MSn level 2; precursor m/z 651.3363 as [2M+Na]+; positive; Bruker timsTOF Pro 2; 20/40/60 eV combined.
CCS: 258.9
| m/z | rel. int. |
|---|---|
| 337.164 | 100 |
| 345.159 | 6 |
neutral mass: 314.1743
formula: C17H22N4O2
precursor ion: C34H44N8NaO4+
fragments: 337.164 C17H22N4NaO2+
groups: amide, benzene ring, pyrazole
smiles: CC(NC(=O)C(=O)Nc1ccn(C)n1)C(C)(C)c1ccccc1
